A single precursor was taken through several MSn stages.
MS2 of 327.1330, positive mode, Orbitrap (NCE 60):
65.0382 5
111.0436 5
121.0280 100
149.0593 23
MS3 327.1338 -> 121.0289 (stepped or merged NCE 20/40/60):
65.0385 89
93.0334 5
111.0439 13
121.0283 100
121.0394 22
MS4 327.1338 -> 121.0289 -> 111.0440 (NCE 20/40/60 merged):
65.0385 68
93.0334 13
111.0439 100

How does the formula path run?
C18H19N2O4+ -(C11H14N2O2)-> C7H5O2+
ADDUCT	[M+H]+
FORMULA	C18H18N2O4
SMILES	O=C1C2C3C=CC(C3)C2C(=O)N1NC(=O)c1ccc(OCC)cc1
NAME	N-(3,5-dioxo-4-azatricyclo[5.2.1.0~2,6~]dec-8-en-4-yl)-4-ethoxybenzamide
